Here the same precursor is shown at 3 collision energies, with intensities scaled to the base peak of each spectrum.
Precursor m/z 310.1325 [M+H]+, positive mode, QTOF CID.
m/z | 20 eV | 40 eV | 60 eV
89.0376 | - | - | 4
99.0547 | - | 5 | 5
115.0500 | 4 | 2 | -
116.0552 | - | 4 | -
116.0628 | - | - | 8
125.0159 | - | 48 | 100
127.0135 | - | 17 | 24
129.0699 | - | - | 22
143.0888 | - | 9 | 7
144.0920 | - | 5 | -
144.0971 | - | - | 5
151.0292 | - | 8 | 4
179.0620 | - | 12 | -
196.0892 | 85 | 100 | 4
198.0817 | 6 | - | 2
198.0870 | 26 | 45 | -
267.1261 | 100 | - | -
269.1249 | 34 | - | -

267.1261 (C14H20ClN2O+) dominates at low energy and 125.0159 (C7H6Cl+) at high energy.
fragments: 267.1261 C14H20ClN2O+; 196.0892 C11H15ClN+; 179.0620 C11H12Cl+; 129.0699 C10H9+; 125.0159 C7H6Cl+
formula: C15H20ClN3O2
smiles: CN(CC(=O)N1CCCC1Cc1ccccc1Cl)C(N)=O
